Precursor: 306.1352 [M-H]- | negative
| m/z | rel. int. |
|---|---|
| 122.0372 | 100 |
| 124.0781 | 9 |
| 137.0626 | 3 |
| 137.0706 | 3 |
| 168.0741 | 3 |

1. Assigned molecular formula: C16H21NO5
2. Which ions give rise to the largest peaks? 137.0626 C8H9O2-; 124.0781 C7H10NO-; 122.0372 C7H6O2-
3. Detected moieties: carboxylic acid, amide, methoxy, benzene ring, pyrrolidine
4. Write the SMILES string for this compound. COc1cc(C)ccc1OCCC(=O)N1CCC(C(=O)O)C1
5. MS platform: Bruker timsTOF Pro 2
6. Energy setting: 40 eV
7. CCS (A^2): 184.8
